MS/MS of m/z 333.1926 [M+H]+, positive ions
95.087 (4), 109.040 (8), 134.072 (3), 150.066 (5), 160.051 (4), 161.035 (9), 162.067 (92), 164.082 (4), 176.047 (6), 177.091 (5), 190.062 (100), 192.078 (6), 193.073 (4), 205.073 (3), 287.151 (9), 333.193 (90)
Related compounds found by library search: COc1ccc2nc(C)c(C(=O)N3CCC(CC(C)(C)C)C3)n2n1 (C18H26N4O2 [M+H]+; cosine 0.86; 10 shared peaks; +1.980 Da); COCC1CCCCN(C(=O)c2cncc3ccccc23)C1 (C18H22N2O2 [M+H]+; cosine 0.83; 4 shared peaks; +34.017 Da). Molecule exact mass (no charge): 332.1848. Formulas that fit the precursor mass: C9H26ClFN8O2 (+0.6 ppm), C17H24N4O3 (+1.5 ppm), C14H25FN4O4 (-2.0 ppm), C17H27ClF2N2 (+6.7 ppm), C17H29FO3S (+9.6 ppm); 25 CHNOPSFCl formulas within 10 ppm. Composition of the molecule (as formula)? C17H24N4O3. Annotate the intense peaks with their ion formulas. 190.062 C9H8N3O2+, 162.067 C8H8N3O+, 161.035 C8H5N2O2+. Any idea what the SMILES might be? COCC1CCCN(C(=O)c2c(C)nc3ccc(OC)nn23)CC1. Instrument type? Bruker timsTOF Pro 2. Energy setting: 40 eV. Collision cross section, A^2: 178.0.
